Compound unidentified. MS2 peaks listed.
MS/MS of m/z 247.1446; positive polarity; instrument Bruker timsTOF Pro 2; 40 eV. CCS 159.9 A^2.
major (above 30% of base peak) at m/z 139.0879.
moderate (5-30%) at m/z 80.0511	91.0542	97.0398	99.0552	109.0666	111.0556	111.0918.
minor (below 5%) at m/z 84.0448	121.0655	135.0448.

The [M+H]+ assignment implies a neutral mass of 247.1446 - 1.0073 = 246.1373 Da.
formula_candidates=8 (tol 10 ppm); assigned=C14H18N2O2; error=+2.0 ppm; rdbe=7
Fragment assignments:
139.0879 C7H11N2O+, loss of C7H8O
121.0655 C8H9O+, loss of C6H10N2O
111.0918 C6H11N2+, loss of C8H8O2
111.0556 C5H7N2O+, loss of C9H12O
109.0666 C7H9O+, loss of C7H10N2O
99.0552 C4H7N2O+, loss of C10H12O
97.0398 C4H5N2O+, loss of C10H14O
91.0542 C7H7+, loss of C7H12N2O2
Match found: C14H18N2O2 / C#CCNC(=O)NCC(C)Oc1ccc(C)cc1
